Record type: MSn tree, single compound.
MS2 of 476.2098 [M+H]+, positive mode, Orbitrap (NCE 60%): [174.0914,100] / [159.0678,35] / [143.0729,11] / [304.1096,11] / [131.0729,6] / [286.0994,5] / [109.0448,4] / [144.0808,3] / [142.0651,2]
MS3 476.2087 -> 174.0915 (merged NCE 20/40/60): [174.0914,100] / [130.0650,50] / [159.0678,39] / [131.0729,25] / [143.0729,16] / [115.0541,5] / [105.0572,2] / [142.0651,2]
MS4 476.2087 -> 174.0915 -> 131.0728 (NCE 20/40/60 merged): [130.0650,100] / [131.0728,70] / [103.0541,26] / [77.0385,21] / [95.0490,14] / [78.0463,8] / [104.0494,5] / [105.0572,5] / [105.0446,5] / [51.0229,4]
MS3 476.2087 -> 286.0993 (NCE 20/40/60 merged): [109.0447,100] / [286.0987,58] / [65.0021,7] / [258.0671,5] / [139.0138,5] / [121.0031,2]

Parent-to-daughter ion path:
C26H27FN5O3+ -(C15H15FN4O2)-> C11H12NO+ -(C2H3O)-> C9H9N+
C26H27FN5O3+ -(C11H14N2O)-> C15H13FN3O2+
formula: C26H26FN5O3
smiles: N(CCc1c[nH]c2ccc(OC)cc12)C(=O)c1cc2n(n1)CCCN(Cc1ccc(F)cc1)C2=O
